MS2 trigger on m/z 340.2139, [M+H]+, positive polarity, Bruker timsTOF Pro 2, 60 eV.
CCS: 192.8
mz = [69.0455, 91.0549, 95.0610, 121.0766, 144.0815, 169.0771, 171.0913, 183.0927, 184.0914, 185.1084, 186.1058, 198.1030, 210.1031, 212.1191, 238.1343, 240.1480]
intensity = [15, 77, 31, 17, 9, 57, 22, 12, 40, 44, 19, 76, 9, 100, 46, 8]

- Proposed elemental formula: C19H25N5O
- Compound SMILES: CCNC(=O)CN1CCN(c2ccnc(Cc3ccccc3)n2)CC1
